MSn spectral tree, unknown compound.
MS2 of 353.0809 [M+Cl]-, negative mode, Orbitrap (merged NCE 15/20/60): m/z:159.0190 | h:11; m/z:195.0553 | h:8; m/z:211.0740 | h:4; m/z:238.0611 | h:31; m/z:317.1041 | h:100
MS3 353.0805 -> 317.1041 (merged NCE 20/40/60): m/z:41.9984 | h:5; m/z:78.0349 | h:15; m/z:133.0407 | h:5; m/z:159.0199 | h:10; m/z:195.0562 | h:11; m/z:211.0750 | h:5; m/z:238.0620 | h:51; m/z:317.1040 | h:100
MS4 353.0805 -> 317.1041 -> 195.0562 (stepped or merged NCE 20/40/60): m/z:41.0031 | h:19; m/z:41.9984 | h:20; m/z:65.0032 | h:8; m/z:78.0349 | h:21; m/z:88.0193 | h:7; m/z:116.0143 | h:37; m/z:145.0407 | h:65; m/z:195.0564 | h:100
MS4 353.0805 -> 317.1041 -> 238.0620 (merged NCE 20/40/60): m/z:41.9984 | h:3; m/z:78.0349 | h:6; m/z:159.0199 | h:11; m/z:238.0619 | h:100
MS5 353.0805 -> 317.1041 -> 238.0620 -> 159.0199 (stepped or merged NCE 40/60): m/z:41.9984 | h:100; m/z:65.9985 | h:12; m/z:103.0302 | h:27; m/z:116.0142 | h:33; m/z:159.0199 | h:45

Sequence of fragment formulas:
C18H14ClN4O2- -(ClH)-> C18H13N4O2- -(C6H6N2O)-> C12H7N2O-
C18H14ClN4O2- -(ClH)-> C18H13N4O2- -(C5H5N)-> C13H8N3O2- -(C5H5N)-> C8H3N2O2-
{"formula": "C18H14N4O2", "name": "N,N'-(1,2-Phenylene)diisonicotinamide", "smiles": "O=C(Nc1ccccc1NC(=O)c1ccncc1)c1ccncc1"}
